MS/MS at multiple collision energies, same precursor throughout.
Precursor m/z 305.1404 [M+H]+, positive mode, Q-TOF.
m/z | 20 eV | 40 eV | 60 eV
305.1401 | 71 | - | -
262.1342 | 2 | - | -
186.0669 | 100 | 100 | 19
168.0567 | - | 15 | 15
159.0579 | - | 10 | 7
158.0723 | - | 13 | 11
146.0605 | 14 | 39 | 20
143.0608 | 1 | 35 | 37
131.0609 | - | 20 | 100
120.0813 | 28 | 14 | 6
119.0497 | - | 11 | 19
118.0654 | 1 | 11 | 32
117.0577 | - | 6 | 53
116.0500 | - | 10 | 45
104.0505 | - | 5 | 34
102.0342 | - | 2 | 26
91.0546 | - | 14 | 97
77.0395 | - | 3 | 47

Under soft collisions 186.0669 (C10H8N3O+) leads; under hard collisions 131.0609 (C8H7N2+) leads.
Which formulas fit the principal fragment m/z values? 186.0669 C10H8N3O+; 168.0567 C10H6N3+; 158.0723 C9H8N3+; 146.0605 C9H8NO+; 143.0608 C9H7N2+; 131.0609 C8H7N2+; 120.0813 C8H10N+; 118.0654 C8H8N+. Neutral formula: C18H16N4O. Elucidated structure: c1ccc2c(c1)CN(C(=O)Nc1cnn(-c3ccccc3)c1)C2.
